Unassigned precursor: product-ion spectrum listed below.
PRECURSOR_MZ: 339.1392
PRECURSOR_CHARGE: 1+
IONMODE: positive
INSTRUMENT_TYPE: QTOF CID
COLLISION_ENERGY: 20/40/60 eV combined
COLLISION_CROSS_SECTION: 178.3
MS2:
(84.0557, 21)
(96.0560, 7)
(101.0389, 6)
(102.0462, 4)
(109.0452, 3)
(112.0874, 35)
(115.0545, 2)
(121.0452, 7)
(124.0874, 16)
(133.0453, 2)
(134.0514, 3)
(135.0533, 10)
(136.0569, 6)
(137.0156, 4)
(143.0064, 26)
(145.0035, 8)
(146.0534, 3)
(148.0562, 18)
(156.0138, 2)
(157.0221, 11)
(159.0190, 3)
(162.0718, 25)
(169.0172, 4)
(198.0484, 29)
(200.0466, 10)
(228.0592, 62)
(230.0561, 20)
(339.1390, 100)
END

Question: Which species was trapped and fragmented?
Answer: [M+H]+
Question: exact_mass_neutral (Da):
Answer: 338.1310
Question: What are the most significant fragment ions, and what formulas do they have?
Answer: 228.0592 C11H12ClFNO+, 198.0484 C10H10ClFN+, 162.0718 C10H9FN+, 143.0064 C7H5ClF+, 112.0874 C5H10N3+
Question: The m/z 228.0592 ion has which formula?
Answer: C11H12ClFNO+
Question: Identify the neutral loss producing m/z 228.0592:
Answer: C5H9N3
Question: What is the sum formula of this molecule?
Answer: C16H20ClFN4O
Question: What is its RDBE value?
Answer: 8
Question: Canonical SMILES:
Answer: CCn1nnc(C)c1CN1CCOC(c2ccc(F)cc2Cl)C1
